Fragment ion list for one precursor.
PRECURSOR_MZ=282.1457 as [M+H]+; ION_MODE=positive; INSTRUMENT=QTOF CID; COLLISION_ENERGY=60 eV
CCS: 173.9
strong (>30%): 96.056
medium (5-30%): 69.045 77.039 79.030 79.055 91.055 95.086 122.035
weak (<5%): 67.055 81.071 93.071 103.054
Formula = C13H19N3O4
Smiles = O=C(O)Cn1ccc(NC(=O)CCC2CCOCC2)n1
Name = 2-{3-[3-(oxan-4-yl)propanamido]-1H-pyrazol-1-yl}acetic acid
